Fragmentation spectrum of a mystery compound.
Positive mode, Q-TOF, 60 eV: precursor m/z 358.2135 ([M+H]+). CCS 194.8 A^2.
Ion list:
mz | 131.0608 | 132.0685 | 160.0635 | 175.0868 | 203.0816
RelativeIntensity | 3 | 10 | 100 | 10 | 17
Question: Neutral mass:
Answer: 357.2052
Question: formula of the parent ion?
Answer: C20H28N3O3+
Question: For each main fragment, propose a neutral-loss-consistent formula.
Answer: 203.0816 C11H11N2O2+, 160.0635 C9H8N2O+, 132.0685 C8H8N2+
Question: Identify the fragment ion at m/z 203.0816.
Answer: C11H11N2O2+
Question: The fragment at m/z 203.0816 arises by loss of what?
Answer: C9H17NO
Question: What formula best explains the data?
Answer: C20H27N3O3
Question: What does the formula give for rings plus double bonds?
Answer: 9
Question: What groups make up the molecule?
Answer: amide; lactam; aniline nitrogen; benzene ring; piperidine
Question: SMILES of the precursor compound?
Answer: C1CN(C(=O)c2ccc3c(c2)NC(=O)C(C)N3C)CCC1C1CCCO1
